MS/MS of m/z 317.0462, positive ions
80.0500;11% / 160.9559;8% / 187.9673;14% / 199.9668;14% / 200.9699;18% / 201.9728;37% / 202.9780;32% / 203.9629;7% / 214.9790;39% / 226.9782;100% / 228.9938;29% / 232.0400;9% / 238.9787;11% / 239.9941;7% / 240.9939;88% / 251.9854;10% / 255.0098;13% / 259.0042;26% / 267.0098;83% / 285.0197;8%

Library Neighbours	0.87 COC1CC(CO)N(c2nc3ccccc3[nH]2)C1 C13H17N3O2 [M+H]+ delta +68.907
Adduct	[M+H]+
Candidate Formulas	C16H9FO6 (+1.9 ppm), C9H17O8PS (+2.4 ppm), C13H14Cl2N2O3 (+2.5 ppm); 88 CHNOPSFCl formulas within 10 ppm
Formula	C13H14Cl2N2O3
Fragments	267.0098 C12H9Cl2N2O+; 240.9939 C10H7Cl2N2O+; 226.9782 C9H5Cl2N2O+
Rdbe	7
Smiles	COC1CC(CO)N(c2nc3cc(Cl)cc(Cl)c3o2)C1
Name	[(2S,4R)-1-(5,7-dichloro-1,3-benzoxazol-2-yl)-4-methoxypyrrolidin-2-yl]methanol
Instrument	Bruker timsTOF Pro 2
Collision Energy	40 eV
Ccs	168.9
